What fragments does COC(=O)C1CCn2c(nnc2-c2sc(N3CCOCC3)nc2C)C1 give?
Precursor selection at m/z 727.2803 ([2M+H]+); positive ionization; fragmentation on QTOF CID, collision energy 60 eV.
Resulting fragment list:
364.1436 : 100 C16H22N5O3S+; 244.1221 : 13
CCS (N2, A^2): 267.9
